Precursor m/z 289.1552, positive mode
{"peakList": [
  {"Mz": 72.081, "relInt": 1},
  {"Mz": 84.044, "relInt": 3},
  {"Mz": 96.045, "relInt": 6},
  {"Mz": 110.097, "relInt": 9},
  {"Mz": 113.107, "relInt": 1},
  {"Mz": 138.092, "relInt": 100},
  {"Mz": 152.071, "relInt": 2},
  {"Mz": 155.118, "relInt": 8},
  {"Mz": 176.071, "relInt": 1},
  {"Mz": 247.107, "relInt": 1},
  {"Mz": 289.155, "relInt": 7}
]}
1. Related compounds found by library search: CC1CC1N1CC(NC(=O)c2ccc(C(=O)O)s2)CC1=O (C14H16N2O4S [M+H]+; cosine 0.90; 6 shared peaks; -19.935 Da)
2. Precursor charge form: [M+H]+
3. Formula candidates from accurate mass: C7H22FN6O3P (+1.5 ppm), C16H20N2O3 (+1.8 ppm), C15H25ClO3 (-4.5 ppm), C10H21N6O2P (+5.4 ppm), C16H20F4 (-7.6 ppm); 20 CHNOPSFCl formulas within 10 ppm
4. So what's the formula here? C16H20N2O3
5. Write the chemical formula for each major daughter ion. 155.118 C8H15N2O+; 138.092 C8H12NO+; 110.097 C7H12N+
6. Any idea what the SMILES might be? CC1CC1N1CC(NC(=O)Cc2ccccc2O)CC1=O
7. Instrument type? Bruker timsTOF Pro 2
8. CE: 20 eV
9. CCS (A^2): 167.9
